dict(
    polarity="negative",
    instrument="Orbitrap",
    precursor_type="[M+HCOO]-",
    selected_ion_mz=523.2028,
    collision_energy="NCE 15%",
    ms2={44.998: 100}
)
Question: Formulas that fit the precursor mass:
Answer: C19H30N10OS2 (+0.1 ppm), C26H30N4O3S (+1.5 ppm), C21H36FN2O5PS (-4.3 ppm), C28H31ClN2O3 (+4.8 ppm); 125 CHNOPSFCl formulas within 5 ppm
Question: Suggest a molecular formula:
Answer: C26H30N4O3S
Question: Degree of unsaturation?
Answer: 14
Question: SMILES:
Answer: Cc1nn(-c2ccccc2)c(C)c1S(=O)(=O)N1CCC(C(=O)N2CCc3ccccc3C2)CC1
Question: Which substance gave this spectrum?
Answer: 2-{1-[(3,5-DIMETHYL-1-PHENYL-1H-PYRAZOL-4-YL)SULFONYL]PIPERIDINE-4-CARBONYL}-1,2,3,4-TETRAHYDROISOQUINOLINE
